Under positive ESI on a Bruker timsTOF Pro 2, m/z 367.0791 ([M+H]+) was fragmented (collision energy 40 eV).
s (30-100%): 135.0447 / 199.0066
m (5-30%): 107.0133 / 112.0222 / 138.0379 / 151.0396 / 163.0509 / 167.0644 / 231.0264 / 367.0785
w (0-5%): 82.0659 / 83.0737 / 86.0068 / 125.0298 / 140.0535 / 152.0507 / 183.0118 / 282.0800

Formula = C16H18N2O4S2
Smiles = O=S(=O)(c1ccc2c(c1)OCCO2)N1CCCC(c2nccs2)C1
Name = 1-(2,3-dihydro-1,4-benzodioxine-6-sulfonyl)-3-(1,3-thiazol-2-yl)piperidine
